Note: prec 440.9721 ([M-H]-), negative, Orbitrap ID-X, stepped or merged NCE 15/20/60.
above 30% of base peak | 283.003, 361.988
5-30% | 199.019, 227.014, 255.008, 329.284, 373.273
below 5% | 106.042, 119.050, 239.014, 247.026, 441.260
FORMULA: C17H12Cl2N2O6S
SMILES: O=C(N)Nc1c(C(=O)c2ccc(Cl)cc2Cl)oc2cc(OS(C)(=O)=O)ccc12
NAME: Lirimilast
